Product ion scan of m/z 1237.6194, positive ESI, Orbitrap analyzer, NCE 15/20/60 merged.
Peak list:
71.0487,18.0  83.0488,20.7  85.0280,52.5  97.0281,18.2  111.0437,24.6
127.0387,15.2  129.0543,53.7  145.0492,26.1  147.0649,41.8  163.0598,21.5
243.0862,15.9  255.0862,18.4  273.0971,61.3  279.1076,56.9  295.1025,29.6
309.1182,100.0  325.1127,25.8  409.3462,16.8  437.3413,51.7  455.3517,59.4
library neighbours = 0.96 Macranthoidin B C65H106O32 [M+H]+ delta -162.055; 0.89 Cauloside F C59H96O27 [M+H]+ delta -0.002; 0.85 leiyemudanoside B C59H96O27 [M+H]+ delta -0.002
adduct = [M+H]+
formula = C59H96O27
fragments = 309.1182 C12H21O9+; 279.1076 C11H19O8+; 273.0971 C12H17O7+; 129.0543 C6H9O3+; 85.0280 C4H5O2+
rdbe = 12
class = Prenol lipids
smiles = C1(O)C(O)C(CO)OC(OC2C(O)C(C)OC(OC3C(OC4CCC5(C)C(CCC6(C)C5CC=C5C7CC(C)(C)CCC7(C(=O)OC7OC(COC8OC(CO)C(O)C(O)C8O)C(O)C(O)C7O)CCC56C)C4(C)CO)OCC(O)C3O)C2O)C1O
name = Macranthoidin A
main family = Caprifoliaceae
